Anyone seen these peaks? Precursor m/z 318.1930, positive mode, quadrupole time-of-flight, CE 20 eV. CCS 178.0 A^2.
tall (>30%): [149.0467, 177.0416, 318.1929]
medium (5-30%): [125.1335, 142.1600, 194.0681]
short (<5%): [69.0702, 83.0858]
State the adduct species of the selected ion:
[M+H]+
Precursor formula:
C16H24N5O2+
Top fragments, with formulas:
194.0681 C7H8N5O2+, 177.0416 C7H5N4O2+, 149.0467 C6H5N4O+
Elemental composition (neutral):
C16H23N5O2
rdbe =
8
Groups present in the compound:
amide, pyrazole
Give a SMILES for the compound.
CC1CC(C)(C)CCC1NC(=O)Cn1ncn2nccc2c1=O
